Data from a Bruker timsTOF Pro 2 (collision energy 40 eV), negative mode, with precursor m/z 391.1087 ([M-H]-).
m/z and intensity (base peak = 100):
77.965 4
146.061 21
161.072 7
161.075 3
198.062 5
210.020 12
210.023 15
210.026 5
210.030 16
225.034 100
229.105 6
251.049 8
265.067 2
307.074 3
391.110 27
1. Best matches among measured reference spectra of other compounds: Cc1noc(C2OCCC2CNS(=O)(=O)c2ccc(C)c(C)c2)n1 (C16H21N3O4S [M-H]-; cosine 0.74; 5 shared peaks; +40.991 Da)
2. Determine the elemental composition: C17H20N4O5S
3. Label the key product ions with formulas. 251.049 C11H11N2O3S-; 210.023 C9H8NO3S-; 146.061 C9H8NO-; 77.965 NO2S-
4. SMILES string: Cc1noc(C2CCC(CNS(=O)(=O)c3ccc4c(c3)C(=O)NCC4)O2)n1
